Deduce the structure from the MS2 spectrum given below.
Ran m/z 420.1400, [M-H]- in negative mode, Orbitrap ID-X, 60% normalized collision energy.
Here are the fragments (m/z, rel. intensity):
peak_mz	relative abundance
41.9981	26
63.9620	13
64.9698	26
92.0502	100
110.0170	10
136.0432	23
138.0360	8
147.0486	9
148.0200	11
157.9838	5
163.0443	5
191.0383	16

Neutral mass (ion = [M-H]-): 420.1400 + 1.0073 = 421.1473 Da.
formula_candidates=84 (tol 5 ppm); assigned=C20H24FN3O4S; error=+0.3 ppm; rdbe=10
So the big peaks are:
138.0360 C7H5FNO-, loss of C13H18N2O3S
136.0432 C4H10NO2S-, loss of C16H13FN2O2
92.0502 C6H6N-, loss of C14H17FN2O4S
64.9698 HO2S-, loss of C20H22FN3O2
63.9620 O2S-, loss of C20H23FN3O2
41.9981 CNO-, loss of C19H23FN2O3S; cyanate
Annotated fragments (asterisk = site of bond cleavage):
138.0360 *NC(=O)c1ccc(F)c(*)c1
136.0432 *S(=O)(=O)N(CC)CC
92.0502 *Nc1ccccc1
Our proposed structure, CCN(CC)S(=O)(=O)c1cc(C(=O)NC(C)C(=O)Nc2ccccc2)ccc1F, matches the formula C20H24FN3O4S.
Isomers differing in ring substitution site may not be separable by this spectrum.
